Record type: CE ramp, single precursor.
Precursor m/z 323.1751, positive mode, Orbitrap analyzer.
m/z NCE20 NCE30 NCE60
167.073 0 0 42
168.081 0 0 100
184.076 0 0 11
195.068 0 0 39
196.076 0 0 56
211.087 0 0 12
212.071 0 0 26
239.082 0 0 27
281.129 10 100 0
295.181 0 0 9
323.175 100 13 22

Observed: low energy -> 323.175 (C20H23N2O2+) base peak; high energy -> 168.081 (C12H10N+) base peak.
1. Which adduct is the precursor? [M+H]+
2. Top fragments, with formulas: 281.129 C17H17N2O2+; 239.082 C14H11N2O2+; 211.087 C13H11N2O+; 196.076 C13H10NO+; 195.068 C13H9NO+; 184.076 C12H10NO+; 168.081 C12H10N+; 167.073 C12H9N+
3. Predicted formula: C20H22N2O2
4. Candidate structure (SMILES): C(C)CCCCNC(=O)c1cc(-c2ccco2)nc2ccccc12
